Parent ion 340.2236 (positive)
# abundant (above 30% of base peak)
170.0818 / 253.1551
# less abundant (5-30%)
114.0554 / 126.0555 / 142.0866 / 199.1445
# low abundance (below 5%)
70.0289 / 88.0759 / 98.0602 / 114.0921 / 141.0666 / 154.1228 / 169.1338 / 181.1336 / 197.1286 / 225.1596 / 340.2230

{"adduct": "[M+H]+", "formula": "C17H29N3O4", "groups": "amide; lactam; piperazine; morpholine", "name": "1-[2-methyl-4-(2-methylpropyl)-3-oxopiperazin-1-yl]-4-(morpholin-4-yl)butane-1,4-dione", "smiles": "CC(C)CN1CCN(C(=O)CCC(=O)N2CCOCC2)C(C)C1=O", "instrument": "Bruker timsTOF Pro 2", "collision_energy": "stepped 20/40/60 eV", "ccs": "189.9"}
